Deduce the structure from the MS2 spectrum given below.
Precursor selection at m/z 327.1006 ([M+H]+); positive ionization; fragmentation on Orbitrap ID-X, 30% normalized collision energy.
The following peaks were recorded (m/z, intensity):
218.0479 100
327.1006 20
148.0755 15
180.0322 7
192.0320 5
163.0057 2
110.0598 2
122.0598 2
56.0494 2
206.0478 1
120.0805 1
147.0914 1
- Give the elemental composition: C17H15ClN4O
- What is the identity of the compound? 6-chloro-4-{3-[(2-methylpyridin-4-yl)oxy]azetidin-1-yl}quinazoline
- Enter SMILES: Cc1cc(OC2CN(c3ncnc4ccc(Cl)cc34)C2)ccn1
